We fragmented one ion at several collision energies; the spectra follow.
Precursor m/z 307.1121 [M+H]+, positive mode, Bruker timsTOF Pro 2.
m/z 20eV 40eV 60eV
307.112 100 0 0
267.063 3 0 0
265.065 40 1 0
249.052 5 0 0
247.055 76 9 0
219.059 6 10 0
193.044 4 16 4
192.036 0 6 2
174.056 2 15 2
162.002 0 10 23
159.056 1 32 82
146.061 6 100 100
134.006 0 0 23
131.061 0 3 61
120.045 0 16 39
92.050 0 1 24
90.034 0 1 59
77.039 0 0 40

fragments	219.059 C11H11N2OS+; 193.044 C9H9N2OS+; 162.002 C8H4NOS+; 159.056 C9H7N2O+; 131.061 C8H7N2+; 77.039 C6H5+
formula	C15H18N2O3S
smiles	CCCOC(=O)C(C)Sc1nc2ccccc2c(=O)n1C
